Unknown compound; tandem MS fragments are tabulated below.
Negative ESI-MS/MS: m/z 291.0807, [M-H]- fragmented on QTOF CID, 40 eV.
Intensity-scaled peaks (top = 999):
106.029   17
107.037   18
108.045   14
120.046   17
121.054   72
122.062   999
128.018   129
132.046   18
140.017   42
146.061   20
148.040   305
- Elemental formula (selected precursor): C14H15N2O3S-
- Major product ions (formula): 148.040 C8H6NO2-, 128.018 C5H6NOS-, 122.062 C7H8NO-
- Note: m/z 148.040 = C8H6NO2-
- Which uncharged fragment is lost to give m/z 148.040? C6H9NOS
- What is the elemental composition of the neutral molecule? C14H16N2O3S
- What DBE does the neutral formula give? 8
- Functional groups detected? amide; phenol; benzene ring; thiazole
- Putative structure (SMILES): Cc1cccc(O)c1NC(=O)Cn1c(C)c(C)sc1=O
